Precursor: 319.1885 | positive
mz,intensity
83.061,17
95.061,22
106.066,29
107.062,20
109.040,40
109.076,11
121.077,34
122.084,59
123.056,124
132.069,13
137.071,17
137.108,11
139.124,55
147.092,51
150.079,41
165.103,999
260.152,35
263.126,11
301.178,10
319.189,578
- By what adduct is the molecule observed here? [M+H]+
- Possible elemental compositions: C14H26F4O3 (-1.8 ppm), C15H22N6O2 (+2.5 ppm), C14H27ClN4O2 (-3.2 ppm), C10H22F4N6O (+6.6 ppm), C14H26N2O6 (+6.7 ppm); 25 CHNOPSFCl formulas within 10 ppm
- Molecular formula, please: C15H22N6O2
- What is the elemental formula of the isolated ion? C15H23N6O2+
- Tentative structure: CNC(=O)Cn1cc(NC(=O)c2cn(C)nc2C(C)(C)C)cn1
- Which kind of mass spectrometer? Bruker timsTOF Pro 2
- CE: 20/40/60 eV combined
- Collision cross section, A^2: 188.0
